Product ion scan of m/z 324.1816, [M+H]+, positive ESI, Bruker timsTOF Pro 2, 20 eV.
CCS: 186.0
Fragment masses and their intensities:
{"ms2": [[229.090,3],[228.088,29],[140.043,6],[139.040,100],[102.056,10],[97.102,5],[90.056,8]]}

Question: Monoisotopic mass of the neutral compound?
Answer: 323.1733
Question: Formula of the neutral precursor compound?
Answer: C17H25NO5
Question: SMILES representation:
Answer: Cc1oc(CN(C)C(=O)COC2CCCC(C)C2)cc1C(=O)O
